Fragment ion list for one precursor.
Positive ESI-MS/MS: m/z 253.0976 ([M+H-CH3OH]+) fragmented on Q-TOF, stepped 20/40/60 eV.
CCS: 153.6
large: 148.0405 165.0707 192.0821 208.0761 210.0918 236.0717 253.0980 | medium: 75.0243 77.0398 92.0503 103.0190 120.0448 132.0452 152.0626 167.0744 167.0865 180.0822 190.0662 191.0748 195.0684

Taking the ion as [M+H-CH3OH]+, the neutral mass is 253.0976 + 31.0189 = 284.1165 Da.
A 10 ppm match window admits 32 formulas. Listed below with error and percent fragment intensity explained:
C7H18FN6O3P +1.2 ppm, 100%
C16H16N2O3 +1.6 ppm, 100%
C13H17FN2O4 -2.5 ppm, 94%
C10H17N6O2P +5.2 ppm, 80%
C9H13FN8O2 +7.0 ppm, 80%
Tie-break: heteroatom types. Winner C16H16N2O3 (+1.6 ppm, RDBE 10); runner-up C7H18FN6O3P needs more element kinds.
Interpretation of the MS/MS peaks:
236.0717 C15H10NO2+, loss of ammonia (H3N)
210.0918 C14H12NO+, loss of isocyanic acid (CHNO)
208.0761 C14H10NO+, loss of formamide (or NH3 + CO) (CH3NO)
192.0821 C14H10N+, loss of CH3NO2
190.0662 C14H8N+, loss of CH5NO2
148.0405 C8H6NO2+, loss of C7H7N
132.0452 C8H6NO+, loss of C7H7NO
103.0190 C7H3O+, loss of C8H10N2O
92.0503 C6H6N+, loss of C9H7NO2
Bond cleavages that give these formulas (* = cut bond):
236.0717 *Cc1cccc(NC(=O)c2cccc(C(*)=O)c2)c1
210.0918 *Cc1cccc(NC(=O)c2cccc(*)c2)c1
208.0761 *Cc1cccc(NC(=O)c2cccc(*)c2)c1
148.0405 *C(=O)c1cccc(C(N)=O)c1
We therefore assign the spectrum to COCc1cccc(NC(=O)c2cccc(C(N)=O)c2)c1, a compound of formula C16H16N2O3.
